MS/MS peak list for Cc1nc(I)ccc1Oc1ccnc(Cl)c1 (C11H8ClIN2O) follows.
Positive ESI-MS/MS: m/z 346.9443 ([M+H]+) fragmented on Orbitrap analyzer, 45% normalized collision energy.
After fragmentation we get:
n, m/z, Rel. Int.
1, 346.944, 39
2, 235.957, 4
3, 220.040, 25
4, 219.032, 91
5, 205.016, 10
6, 185.071, 16
7, 183.055, 3
8, 180.021, 10
9, 130.005, 28
10, 128.997, 100
11, 101.003, 19
12, 91.041, 13
